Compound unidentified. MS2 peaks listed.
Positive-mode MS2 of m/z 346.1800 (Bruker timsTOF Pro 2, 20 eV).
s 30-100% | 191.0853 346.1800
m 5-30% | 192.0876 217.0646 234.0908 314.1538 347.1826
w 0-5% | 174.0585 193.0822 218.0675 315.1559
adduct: [M+H]+
precursor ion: C15H28N3O4S+
fragments: 314.1538 C14H24N3O3S+; 234.0908 C8H16N3O3S+; 217.0646 C8H13N2O3S+
neutral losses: CH4O (methanol) to 314.1538
formula: C15H27N3O4S
smiles: COCC1(CNC(=O)N2CCC(N3CCCS3(=O)=O)C2)CCC1
